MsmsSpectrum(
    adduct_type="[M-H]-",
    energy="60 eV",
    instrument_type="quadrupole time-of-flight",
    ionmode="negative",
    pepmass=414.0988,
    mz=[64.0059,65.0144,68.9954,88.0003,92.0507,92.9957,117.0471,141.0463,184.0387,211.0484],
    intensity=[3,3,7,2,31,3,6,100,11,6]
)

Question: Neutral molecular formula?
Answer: C20H13F4N5O
Question: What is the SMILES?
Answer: O=C(Nc1ccc(-n2cccn2)c(F)c1)c1cnn(-c2ccccc2)c1C(F)(F)F
